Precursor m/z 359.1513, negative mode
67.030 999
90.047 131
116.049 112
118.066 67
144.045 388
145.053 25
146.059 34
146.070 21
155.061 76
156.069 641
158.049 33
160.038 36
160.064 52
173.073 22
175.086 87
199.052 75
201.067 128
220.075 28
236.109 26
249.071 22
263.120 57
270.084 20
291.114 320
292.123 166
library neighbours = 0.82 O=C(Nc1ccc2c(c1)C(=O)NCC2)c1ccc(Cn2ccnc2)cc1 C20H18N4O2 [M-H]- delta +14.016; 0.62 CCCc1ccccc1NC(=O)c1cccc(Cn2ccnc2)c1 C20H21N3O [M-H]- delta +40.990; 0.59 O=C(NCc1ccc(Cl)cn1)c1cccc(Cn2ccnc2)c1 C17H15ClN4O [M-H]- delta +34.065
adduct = [M-H]-
neutral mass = 360.1586
formula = C21H20N4O2
groups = amide; lactam; benzene ring; imidazole
name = 4-[(1H-imidazol-1-yl)methyl]-N-(2-methyl-1-oxo-1,2,3,4-tetrahydroisoquinolin-7-yl)benzamide
smiles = CN1CCc2ccc(NC(=O)c3ccc(Cn4ccnc4)cc3)cc2C1=O
instrument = Bruker timsTOF Pro 2
collision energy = 60 eV
ccs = 201.3
